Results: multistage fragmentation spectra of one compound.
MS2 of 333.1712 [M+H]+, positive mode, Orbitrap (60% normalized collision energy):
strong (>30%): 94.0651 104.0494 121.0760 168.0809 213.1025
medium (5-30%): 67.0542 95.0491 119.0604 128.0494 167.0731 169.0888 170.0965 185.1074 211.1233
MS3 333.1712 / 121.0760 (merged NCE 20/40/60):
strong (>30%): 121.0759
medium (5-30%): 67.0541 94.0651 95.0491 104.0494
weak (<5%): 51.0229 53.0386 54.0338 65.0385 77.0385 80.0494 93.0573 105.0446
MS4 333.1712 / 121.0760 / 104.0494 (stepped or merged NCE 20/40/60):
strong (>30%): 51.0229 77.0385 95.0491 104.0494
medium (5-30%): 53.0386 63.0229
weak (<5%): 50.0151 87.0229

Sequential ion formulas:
C20H21N4O+, minus C13H12N2O gives C7H9N2+, minus H3N gives C7H6N+
Formula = C20H20N4O
Smiles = O=C(NC1CCc2nc[nH]c2C1)c1cc(C2CC2)nc2ccccc12
